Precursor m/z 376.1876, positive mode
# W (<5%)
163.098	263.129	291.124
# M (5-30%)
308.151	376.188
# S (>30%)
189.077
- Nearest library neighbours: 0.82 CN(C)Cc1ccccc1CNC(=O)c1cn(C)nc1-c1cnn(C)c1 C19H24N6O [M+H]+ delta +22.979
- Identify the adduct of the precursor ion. [M+H]+
- Suggest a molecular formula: C20H21N7O
- Compound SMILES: Cn1cc(-c2nn(C)cc2C(=O)NCc2cccc(Cn3cccn3)c2)cn1
- Putative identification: 1,1'-dimethyl-N-({3-[(1H-pyrazol-1-yl)methyl]phenyl}methyl)-1H,1'H-[3,4'-bipyrazole]-4-carboxamide
- Instrument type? Orbitrap ID-X
- Collision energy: NCE 20%
